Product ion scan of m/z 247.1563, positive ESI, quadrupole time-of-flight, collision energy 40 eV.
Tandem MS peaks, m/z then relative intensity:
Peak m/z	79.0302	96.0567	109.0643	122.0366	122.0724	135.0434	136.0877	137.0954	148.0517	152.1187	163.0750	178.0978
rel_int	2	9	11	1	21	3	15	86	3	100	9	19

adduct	[M+H]+
formula	C13H18N4O
smiles	N(C(=O)NCC#CC)c1ccc(C(C)(C)C)nn1
name	3-(but-2-yn-1-yl)-1-(6-tert-butylpyridazin-3-yl)urea
